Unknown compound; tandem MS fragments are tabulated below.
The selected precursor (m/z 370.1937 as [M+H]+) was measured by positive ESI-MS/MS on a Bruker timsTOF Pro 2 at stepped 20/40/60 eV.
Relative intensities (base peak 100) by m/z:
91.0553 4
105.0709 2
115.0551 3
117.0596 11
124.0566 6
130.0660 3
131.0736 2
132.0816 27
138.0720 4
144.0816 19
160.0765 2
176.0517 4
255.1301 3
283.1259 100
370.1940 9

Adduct [M+H]+ -> M = 370.1937 - 1.0073 = 369.1864 Da
Accurate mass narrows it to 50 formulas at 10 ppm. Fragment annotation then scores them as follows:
C14H24FN9S +1.3 ppm, 98%
C21H24FN3O2 +3.2 ppm, 100%
C16H25ClFN7 +5.5 ppm, 97%
C14H21F2N9O +7.3 ppm, 100%
C14H21F2N9O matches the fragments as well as C21H24FN3O2; still, the formula is C21H24FN3O2 (+3.2 ppm, RDBE 11).
Consistent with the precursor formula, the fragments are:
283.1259 C17H16FN2O+, loss of morpholine (C4H9NO)
176.0517 C10H7FNO+, loss of C11H18N2O
138.0720 C8H9FN+, loss of C13H16N2O2
124.0566 C7H7FN+, loss of C14H18N2O2
Bond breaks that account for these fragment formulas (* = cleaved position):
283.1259 *Cc1ccccc1NC1CCN(c2ccccc2F)C1=O
176.0517 *C1CCN(c2ccccc2F)C1=O
138.0720 *CCN(*)c1ccccc1F
124.0566 *CN(*)c1ccccc1F
Final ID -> O=C1C(Nc2ccccc2CN2CCOCC2)CCN1c1ccccc1F | C21H24FN3O2
